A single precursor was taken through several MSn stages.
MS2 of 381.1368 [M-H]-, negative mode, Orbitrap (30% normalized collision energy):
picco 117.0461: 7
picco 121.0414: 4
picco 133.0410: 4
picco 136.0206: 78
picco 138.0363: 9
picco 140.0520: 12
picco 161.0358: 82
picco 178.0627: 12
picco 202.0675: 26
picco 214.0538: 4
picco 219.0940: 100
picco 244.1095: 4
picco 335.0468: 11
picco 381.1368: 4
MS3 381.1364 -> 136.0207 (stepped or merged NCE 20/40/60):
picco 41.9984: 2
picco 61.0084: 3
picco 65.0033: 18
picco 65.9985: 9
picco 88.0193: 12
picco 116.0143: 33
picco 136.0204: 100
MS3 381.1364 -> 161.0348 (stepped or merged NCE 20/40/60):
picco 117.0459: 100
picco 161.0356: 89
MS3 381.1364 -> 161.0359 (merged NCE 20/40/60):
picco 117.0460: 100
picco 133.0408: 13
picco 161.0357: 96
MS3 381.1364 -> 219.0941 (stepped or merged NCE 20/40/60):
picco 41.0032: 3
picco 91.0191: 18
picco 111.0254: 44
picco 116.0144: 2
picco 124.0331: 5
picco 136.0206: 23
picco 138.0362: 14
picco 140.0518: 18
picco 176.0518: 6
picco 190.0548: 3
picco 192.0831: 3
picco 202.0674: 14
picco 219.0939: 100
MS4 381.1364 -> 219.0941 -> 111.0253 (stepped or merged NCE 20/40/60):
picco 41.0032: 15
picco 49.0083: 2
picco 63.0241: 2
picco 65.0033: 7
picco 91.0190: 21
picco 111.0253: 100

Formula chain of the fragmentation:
C20H18FN4O3- -(C13H15N3O2)-> C7H3FNO-
C20H18FN4O3- -(C12H13FN2O)-> C8H5N2O2-
C20H18FN4O3- -(C12H13FN2O)-> C8H5N2O2-
C20H18FN4O3- -(C8H6N2O2)-> C12H12FN2O-
Q: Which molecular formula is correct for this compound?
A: C20H19FN4O3
Q: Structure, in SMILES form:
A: O=C(NCC(=O)N1CCC(c2noc3cc(F)ccc23)CC1)c1cccnc1
